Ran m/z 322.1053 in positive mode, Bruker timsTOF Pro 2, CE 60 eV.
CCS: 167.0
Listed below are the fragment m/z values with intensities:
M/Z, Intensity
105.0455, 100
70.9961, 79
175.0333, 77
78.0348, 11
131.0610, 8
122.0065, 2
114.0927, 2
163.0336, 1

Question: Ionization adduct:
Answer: [M+H]+
Question: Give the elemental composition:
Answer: C15H19N3OS2
Question: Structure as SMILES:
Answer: c1ccc(-c2nc(CSCCN3CCOCC3)cs2)nc1
